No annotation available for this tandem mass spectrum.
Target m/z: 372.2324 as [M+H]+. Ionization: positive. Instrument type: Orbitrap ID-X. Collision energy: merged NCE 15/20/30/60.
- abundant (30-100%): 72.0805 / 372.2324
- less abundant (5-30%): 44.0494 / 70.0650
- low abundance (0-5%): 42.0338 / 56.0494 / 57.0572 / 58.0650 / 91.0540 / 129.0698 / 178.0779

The [M+H]+ assignment implies a neutral mass of 372.2324 - 1.0073 = 371.2251 Da.
Searched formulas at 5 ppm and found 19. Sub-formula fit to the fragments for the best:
C26H29NO +0.6 ppm, 100%
C16H27F2N7O +1.6 ppm, 100%
C23H30FNO2 -2.5 ppm, 100%
C19H26FN7 +4.7 ppm, 100%
C26H29NO or C19H26FN7? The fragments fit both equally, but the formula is C26H29NO (+0.6 ppm, RDBE 13).
Diagnostic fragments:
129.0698 C10H9+, loss of C16H21NO
72.0805 C4H10N+, loss of C22H20O
70.0650 C4H8N+, loss of C22H22O
57.0572 C3H7N+, loss of C23H23O
44.0494 C2H6N+, loss of C24H24O
42.0338 C2H4N+, loss of C24H26O
Parts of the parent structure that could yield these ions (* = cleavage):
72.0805 *CCN(C)C
70.0650 *CCN(C)C
57.0572 *CN(C)C
Identity: tamoxifen, C26H29NO, structure CCC(=C(c1ccccc1)c1ccc(OCCN(C)C)cc1)c1ccccc1.
Natural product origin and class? Shikimates and Phenylpropanoids / Flavonoids
